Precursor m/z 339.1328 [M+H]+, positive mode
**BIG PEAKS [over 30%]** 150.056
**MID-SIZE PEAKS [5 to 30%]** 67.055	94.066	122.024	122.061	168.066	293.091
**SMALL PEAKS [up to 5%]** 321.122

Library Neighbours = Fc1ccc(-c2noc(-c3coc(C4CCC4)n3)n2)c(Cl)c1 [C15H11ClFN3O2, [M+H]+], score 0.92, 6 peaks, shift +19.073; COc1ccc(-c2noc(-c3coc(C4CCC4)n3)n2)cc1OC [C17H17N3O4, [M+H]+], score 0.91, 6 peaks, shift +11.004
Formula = C17H17F3N2O2
Fragments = 293.091 C15H12F3N2O+, 150.056 C8H8NO2+, 122.024 C6H4NO2+
Smiles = O=C(Nc1ccc(CCC(F)(F)F)cc1)c1coc(C2CCC2)n1
Instrument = Bruker timsTOF Pro 2
Collision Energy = 40 eV
